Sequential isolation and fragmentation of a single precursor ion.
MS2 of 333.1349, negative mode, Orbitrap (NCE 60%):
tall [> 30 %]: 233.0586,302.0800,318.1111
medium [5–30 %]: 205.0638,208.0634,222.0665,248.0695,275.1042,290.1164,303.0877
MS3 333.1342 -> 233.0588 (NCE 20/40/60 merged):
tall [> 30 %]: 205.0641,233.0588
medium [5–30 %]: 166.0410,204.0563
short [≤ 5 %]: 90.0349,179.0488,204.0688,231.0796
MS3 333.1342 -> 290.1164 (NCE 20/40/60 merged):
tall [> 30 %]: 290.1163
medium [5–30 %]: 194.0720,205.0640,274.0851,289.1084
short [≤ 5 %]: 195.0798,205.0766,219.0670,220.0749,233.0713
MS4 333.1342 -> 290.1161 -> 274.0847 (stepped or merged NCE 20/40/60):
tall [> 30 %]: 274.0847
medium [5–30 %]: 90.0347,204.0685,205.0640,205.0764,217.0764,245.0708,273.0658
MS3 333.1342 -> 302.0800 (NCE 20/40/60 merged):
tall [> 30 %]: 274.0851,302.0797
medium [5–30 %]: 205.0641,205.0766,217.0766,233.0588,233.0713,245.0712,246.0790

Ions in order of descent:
C19H17N4O2- -(C5H10NO)-> C14H7N3O-
C19H17N4O2- -(C2H3O)-> C17H14N4O- -(CH4)-> C16H10N4O-
C19H17N4O2- -(C2H7)-> C17H10N4O2-
What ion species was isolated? [M-H]-
Anyone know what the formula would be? C19H18N4O2
Q: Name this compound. pimobendan
Which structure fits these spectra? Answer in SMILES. COc1ccc(-c2nc3ccc(C4=NNC(=O)CC4C)cc3[nH]2)cc1
